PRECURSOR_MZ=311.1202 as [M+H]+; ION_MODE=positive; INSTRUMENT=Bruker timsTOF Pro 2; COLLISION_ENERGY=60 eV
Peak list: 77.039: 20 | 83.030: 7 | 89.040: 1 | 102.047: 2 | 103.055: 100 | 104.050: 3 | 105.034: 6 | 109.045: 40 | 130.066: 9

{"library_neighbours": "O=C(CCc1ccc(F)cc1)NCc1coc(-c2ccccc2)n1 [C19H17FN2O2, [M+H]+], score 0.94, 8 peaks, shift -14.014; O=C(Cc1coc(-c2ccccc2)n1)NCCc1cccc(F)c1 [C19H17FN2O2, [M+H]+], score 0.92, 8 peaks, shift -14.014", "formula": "C18H15FN2O2", "fragments": "109.045 C7H6F+, 103.055 C8H7+", "smiles": "O=C(Cc1ccccc1F)NCc1coc(-c2ccccc2)n1", "name": "2-(2-fluorophenyl)-N-[(2-phenyl-1,3-oxazol-4-yl)methyl]acetamide"}
